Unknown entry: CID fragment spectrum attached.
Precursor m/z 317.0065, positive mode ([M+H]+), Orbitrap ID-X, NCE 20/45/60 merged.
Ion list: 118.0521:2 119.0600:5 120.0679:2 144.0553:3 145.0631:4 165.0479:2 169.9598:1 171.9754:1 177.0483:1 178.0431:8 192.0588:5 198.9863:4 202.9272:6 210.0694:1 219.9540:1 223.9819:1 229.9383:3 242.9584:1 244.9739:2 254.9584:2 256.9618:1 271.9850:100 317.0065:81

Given [M+H]+, one obtains M = 317.0065 - 1.0073 = 315.9992 Da.
Allowing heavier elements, C10H13BrN4OS fits at -0.4 ppm (RDBE 6).
Fragment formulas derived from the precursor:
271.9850 C9H11BrN3S+, loss of formamide (or NH3 + CO) (CH3NO)
202.9272 C5H4BrN2S+, loss of C5H10N2O
192.0588 C9H10N3S+, loss of CH4BrNO
178.0431 C8H8N3S+, loss of C2H6BrNO
Confirmed: c1(Br)cnc(SC)nc1N1CCCC1C(N)=O (C10H13BrN4OS).
